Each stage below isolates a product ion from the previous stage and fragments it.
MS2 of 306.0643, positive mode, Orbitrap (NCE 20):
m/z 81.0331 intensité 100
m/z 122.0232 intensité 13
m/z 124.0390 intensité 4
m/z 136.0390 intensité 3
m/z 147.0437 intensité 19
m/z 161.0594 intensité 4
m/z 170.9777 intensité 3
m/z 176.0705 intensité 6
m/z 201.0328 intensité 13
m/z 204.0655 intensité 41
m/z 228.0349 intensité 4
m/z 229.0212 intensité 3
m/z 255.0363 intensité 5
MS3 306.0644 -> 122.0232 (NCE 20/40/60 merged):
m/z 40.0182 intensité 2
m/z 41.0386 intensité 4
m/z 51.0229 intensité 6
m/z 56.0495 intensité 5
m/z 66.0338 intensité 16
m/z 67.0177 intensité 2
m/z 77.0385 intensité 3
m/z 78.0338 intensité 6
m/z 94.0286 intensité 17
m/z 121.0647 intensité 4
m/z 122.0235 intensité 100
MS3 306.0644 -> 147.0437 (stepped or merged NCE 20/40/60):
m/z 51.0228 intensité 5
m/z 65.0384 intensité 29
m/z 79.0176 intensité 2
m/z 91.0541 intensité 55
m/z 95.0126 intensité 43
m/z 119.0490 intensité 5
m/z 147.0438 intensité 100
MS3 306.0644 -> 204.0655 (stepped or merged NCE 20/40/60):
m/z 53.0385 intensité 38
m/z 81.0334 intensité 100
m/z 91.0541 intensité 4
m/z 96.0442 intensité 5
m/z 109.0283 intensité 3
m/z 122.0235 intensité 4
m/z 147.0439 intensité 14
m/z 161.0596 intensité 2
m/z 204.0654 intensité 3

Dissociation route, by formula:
C14H13ClN3O3+ -(C8H9ClN2O)-> C6H4NO2+
C14H13ClN3O3+ -(C3H3ClN2)-> C11H10NO3+
Precursor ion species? [M+H]+. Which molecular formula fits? C14H12ClN3O3. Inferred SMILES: O=C(NCc1ccco1)c1ccc(Cn2cc(Cl)cn2)o1.
